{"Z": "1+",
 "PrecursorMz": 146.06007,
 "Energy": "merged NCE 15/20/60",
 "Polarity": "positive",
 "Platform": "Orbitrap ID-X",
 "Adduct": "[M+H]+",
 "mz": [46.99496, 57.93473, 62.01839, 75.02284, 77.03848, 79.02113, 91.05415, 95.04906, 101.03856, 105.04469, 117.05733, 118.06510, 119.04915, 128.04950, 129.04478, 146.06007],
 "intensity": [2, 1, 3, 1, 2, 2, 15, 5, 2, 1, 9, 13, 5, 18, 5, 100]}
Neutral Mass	145.0528
Precursor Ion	C9H8NO+
Fragments	128.04950 C9H6N+, 118.06510 C8H8N+, 117.05733 C8H7N+
Neutral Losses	H2O (water) to 128.04950; CO (carbon monoxide) to 118.06510
Diagnostic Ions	77.03848 = phenyl
Formula	C9H7NO
Rdbe	7
Class	Quinolines and derivatives / 8-hydroxyquinolines
Groups	phenol; benzene ring; pyridine
Name	8-HYDROXYQUINOLINE
Smiles	Oc1cccc2cccnc12
